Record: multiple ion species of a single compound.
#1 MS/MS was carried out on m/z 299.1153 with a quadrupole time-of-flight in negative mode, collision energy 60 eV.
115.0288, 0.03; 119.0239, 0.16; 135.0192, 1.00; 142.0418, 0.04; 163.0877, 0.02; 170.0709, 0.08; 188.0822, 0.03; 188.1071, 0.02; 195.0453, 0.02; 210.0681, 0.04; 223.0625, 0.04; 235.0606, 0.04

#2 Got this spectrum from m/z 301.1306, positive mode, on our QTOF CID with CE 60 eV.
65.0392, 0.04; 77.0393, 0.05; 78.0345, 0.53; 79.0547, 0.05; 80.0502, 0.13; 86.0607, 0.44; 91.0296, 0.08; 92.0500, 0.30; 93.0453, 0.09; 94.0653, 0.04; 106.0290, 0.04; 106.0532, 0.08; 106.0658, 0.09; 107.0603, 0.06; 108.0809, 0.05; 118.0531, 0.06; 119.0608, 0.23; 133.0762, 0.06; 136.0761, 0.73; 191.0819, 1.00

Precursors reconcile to 300.1226 from 299.1153 as [M-H]-, 300.1233 from 301.1306 as [M+H]+.
Q: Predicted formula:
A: C15H16N4O3
Q: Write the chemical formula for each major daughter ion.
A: from the [M+H]+ precursor, 191.0819 C10H11N2O2+; 119.0608 C7H7N2+; 86.0607 C4H8NO+; 80.0502 C5H6N+; 78.0345 C5H4N+
Q: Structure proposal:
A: O=C(Nc1ncccc1O)c1ccc(N2CCOCC2)nc1
